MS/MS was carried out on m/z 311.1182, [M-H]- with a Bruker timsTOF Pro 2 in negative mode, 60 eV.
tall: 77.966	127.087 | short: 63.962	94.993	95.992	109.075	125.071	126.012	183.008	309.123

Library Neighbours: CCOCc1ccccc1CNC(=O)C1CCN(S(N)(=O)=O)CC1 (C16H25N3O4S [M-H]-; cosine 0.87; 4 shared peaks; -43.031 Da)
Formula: C13H20N4O3S
Rdbe: 6
Smiles: Cc1cccnc1CNC(=O)C1CCN(S(N)(=O)=O)CC1
Name: N-[(3-methylpyridin-2-yl)methyl]-1-sulfamoylpiperidine-4-carboxamide
